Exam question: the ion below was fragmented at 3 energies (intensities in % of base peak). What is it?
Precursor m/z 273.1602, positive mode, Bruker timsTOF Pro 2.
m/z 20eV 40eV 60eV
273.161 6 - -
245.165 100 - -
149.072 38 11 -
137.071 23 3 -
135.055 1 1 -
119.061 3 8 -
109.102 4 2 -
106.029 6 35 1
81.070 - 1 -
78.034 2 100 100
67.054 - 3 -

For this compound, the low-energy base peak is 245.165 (C15H21N2O+) and the high-energy base peak is 78.034 (C5H4N+).
ADDUCT: [M+H-NH3]+
FRAGMENTS: 245.165 C15H21N2O+; 149.072 C8H9N2O+; 137.071 C7H9N2O+; 106.029 C6H4NO+; 78.034 C5H4N+
FORMULA: C16H23N3O2
SMILES: NC(=O)CN(CCC1CCCCC1)C(=O)c1ccccn1
